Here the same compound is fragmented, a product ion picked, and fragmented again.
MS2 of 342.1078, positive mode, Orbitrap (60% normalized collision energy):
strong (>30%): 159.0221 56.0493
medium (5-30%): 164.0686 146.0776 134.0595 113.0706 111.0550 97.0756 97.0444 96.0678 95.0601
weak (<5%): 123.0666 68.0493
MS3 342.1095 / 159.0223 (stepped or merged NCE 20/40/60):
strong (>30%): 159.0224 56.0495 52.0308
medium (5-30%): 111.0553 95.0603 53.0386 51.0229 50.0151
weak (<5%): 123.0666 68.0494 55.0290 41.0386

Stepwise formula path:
C12H19F3N3O3S+, minus C7H12F3NO gives C5H7N2O2S+
- So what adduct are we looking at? [M+H]+
- MolecularFormula: C12H18F3N3O3S
- Translate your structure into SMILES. O=S(=O)(c1cnn(C)c1C)N1CCCC(O)(C(F)(F)F)CC1
